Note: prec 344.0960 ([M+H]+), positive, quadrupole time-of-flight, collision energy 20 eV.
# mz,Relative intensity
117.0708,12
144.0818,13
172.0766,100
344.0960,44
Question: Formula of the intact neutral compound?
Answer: C18H17NO4S
Question: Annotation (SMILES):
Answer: COc1cccc(S(=O)(=O)Cc2coc(-c3ccc(C)cc3)n2)c1
